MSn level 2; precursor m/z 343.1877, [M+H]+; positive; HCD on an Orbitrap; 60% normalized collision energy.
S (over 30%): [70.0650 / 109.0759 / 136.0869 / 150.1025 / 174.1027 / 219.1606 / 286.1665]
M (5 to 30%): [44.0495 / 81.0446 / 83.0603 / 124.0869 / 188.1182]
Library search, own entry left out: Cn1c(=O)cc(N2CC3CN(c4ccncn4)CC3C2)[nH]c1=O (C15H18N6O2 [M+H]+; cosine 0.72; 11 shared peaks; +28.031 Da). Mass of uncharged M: 342.1804. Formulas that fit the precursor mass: C17H22N6O2 (0.0 ppm), C13H27FN2O7 (+0.6 ppm), C9H24ClFN10O (-0.8 ppm), C12H23ClN10 (+2.5 ppm), C22H24F2O (+2.6 ppm); 22 CHNOPSFCl formulas within 5 ppm. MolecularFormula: C17H22N6O2. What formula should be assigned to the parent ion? C17H23N6O2+. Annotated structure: Cc1ncnc(N2CC3CN(c4cc(=O)n(C)c(=O)[nH]4)CC3C2)c1C.
